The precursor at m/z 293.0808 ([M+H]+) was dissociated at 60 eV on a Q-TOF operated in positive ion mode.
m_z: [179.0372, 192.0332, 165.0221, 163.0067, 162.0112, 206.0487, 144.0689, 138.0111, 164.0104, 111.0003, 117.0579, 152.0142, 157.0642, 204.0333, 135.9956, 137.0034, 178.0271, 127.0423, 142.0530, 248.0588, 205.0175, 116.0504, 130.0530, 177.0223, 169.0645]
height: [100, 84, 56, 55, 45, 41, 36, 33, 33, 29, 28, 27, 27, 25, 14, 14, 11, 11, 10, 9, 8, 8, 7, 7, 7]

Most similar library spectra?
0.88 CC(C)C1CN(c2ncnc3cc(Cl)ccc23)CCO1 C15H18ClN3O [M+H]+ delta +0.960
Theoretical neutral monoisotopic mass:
292.0727
Suggest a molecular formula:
C13H13ClN4O2
Canonical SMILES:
NC(=O)C1CN(c2ncnc3cc(Cl)ccc23)CCO1
Known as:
4-(7-chloroquinazolin-4-yl)morpholine-2-carboxamide
